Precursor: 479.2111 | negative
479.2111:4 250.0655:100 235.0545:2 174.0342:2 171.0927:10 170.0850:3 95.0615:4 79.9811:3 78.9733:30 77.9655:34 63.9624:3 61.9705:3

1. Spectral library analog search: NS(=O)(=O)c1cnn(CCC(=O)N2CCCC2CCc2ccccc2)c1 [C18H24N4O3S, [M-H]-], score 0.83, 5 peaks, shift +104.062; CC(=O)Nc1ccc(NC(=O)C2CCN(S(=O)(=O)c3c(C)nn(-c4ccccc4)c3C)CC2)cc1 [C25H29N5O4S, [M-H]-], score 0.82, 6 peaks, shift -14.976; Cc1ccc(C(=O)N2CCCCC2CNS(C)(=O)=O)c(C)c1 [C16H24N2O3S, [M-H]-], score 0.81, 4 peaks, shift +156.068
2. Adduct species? [M-H]-
3. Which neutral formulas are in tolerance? C18H31ClF2N8O3 (+1.7 ppm), C26H32N4O3S (-2.4 ppm), C24H37ClF3O2P (+2.5 ppm); 116 CHNOPSFCl formulas within 5 ppm
4. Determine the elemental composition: C26H32N4O3S
5. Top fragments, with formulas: 250.0655 C11H12N3O2S-; 171.0927 C11H11N2-; 95.0615 C5H7N2-; 78.9733 HNO2S-; 77.9655 NO2S-
6. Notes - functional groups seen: amide; sulfonamide; benzene ring; piperidine; pyrazole
7. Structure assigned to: 1-[(3,5-DIMETHYL-1-PHENYL-1H-PYRAZOL-4-YL)SULFONYL]-N-(2,4,6-TRIMETHYLPHENYL)PIPERIDINE-4-CARBOXAMIDE
8. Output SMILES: Cc1cc(C)c(NC(=O)C2CCN(S(=O)(=O)c3c(C)nn(-c4ccccc4)c3C)CC2)c(C)c1
9. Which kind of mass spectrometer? Orbitrap ID-X, MSn scans merged into one pseudo-MS2
10. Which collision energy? merged NCE 20/40/45/60
